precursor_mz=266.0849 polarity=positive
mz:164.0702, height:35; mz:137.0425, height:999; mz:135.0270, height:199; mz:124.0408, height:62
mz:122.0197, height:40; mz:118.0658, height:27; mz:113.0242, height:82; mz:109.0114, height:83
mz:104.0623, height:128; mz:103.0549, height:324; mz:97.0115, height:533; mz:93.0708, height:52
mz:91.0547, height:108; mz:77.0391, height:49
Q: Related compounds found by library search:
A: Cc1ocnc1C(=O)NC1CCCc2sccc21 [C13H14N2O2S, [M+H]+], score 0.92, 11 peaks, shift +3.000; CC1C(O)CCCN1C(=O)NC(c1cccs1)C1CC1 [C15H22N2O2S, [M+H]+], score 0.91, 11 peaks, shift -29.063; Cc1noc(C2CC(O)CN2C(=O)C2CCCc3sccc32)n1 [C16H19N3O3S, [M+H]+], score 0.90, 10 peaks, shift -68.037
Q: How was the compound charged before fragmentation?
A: [M+H]+
Q: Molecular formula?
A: C13H15NO3S
Q: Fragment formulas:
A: 164.0702 C9H10NO2+; 137.0425 C8H9S+; 135.0270 C8H7S+; 124.0408 C6H6NO2+; 122.0197 C7H6S+; 113.0242 C5H5O3+; 109.0114 C6H5S+; 97.0115 C5H5S+
Q: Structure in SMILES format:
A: O=C(O)C1CC1C(=O)N1CCCC1c1ccsc1
Q: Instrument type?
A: Bruker timsTOF Pro 2
Q: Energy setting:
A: 40 eV
Q: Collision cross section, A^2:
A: 156.6
